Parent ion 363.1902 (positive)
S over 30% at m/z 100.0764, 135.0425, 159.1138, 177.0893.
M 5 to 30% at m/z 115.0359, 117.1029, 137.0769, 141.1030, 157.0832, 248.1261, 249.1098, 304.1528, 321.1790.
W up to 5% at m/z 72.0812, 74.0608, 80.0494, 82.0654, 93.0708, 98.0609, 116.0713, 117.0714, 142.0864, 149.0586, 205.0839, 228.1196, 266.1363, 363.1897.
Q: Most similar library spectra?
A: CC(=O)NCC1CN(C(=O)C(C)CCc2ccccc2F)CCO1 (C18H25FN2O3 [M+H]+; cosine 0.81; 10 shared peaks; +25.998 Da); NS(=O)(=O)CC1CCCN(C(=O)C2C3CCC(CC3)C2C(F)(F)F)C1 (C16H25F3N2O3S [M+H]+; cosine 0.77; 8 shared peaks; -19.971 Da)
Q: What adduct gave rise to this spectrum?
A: [M+H]+
Q: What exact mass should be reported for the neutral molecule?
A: 362.1817
Q: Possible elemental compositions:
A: C15H30F3O4P (-1.3 ppm), C17H25F3N2O3 (+3.3 ppm), C11H28ClFN6O4 (-4.2 ppm); 56 CHNOPSFCl formulas within 10 ppm
Q: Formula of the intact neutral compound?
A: C17H25F3N2O3
Q: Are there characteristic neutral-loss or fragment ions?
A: 100.0764 = methylene-morpholinium
Q: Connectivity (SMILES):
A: CC(=O)NCC1CN(C(=O)C2C3CCC(CC3)C2C(F)(F)F)CCO1
Q: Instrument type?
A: Bruker timsTOF Pro 2
Q: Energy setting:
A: 40 eV
Q: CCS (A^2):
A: 178.9
